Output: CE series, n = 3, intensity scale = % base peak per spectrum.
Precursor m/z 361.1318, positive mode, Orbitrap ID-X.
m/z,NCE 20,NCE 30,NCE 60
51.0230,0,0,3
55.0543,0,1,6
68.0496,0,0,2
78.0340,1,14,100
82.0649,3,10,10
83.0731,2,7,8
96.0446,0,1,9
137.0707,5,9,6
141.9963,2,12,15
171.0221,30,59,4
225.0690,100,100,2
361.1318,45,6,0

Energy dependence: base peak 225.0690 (C10H13N2O2S+) at low CE -> 78.0340 (C5H4N+) at high CE.
Adduct: [M+H]+. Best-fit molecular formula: C17H20N4O3S. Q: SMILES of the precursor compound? C1CC1c1ccc(OCC2CCN(S(=O)(=O)c3cccnc3)C2)nn1.
